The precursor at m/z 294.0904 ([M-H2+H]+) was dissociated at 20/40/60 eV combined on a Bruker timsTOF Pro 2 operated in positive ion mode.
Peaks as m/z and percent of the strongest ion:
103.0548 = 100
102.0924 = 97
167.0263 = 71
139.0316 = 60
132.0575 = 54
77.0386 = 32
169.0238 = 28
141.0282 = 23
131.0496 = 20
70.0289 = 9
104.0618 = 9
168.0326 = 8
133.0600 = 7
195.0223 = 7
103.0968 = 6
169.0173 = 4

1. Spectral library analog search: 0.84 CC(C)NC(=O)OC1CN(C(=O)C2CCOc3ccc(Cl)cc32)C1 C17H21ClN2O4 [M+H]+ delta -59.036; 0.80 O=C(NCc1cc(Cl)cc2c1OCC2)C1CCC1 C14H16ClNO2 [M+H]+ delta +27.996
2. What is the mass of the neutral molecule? 295.0975
3. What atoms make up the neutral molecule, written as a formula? C15H18ClNO3
4. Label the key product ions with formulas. 167.0263 C9H8ClO+, 103.0548 C8H7+, 102.0924 C5H12NO+
5. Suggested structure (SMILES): CC1COCCN1C(=O)C1COc2ccc(Cl)cc2C1
